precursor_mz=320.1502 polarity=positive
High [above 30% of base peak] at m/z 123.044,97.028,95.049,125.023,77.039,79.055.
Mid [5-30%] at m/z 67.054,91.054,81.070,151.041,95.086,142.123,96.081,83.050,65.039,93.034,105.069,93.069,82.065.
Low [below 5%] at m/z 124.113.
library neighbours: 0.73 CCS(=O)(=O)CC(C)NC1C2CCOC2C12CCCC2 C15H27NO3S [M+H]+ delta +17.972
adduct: [M+H]+
candidate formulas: C10H21N7O3S (+0.8 ppm), C17H21NO5 (+3.0 ppm), C12H22ClN5O3 (+5.7 ppm), C17H22ClN3O (-6.9 ppm); 33 CHNOPSFCl formulas within 10 ppm
formula: C17H21NO5
fragments: 125.023 C6H5O3+; 123.044 C7H7O2+; 97.028 C5H5O2+; 95.049 C6H7O+; 77.039 C6H5+
diagnostic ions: 77.039 = phenyl
smiles: O=C(C1COc2ccc(O)cc2O1)N1CC(C2CCOCC2)C1
name: 3-[3-(oxan-4-yl)azetidine-1-carbonyl]-2,3-dihydro-1,4-benzodioxin-6-ol
instrument: Bruker timsTOF Pro 2
collision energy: 60 eV
ccs: 177.7
